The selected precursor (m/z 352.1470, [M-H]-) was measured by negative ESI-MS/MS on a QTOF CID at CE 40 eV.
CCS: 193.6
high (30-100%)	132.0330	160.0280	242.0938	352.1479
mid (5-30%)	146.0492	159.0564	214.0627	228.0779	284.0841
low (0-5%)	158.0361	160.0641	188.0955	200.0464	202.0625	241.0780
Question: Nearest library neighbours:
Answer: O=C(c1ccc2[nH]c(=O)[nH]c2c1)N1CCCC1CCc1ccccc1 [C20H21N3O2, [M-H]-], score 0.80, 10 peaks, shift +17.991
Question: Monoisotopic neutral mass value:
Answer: 353.1540
Question: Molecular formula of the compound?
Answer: C20H20FN3O2
Question: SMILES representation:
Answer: O=C(c1ccc2[nH]c(=O)[nH]c2c1)N(Cc1cccc(F)c1)C1CCCC1
